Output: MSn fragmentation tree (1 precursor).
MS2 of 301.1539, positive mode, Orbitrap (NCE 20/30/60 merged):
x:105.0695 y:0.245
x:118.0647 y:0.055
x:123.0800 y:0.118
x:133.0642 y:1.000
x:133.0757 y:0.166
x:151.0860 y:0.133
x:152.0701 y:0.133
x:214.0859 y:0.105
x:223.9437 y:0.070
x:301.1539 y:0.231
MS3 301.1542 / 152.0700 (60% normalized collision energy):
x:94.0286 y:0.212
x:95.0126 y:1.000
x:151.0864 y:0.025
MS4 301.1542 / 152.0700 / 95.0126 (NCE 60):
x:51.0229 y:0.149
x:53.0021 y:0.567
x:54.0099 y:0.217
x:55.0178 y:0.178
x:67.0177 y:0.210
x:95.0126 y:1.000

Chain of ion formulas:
C17H21N2O3+, minus C9H11NO gives C8H10NO2+, minus C3H7N gives C5H3O2+
By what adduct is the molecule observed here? [M+H]+. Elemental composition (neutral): C17H20N2O3. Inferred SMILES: Cc1cc(C(=O)NCCCNC(=O)c2ccco2)ccc1C.
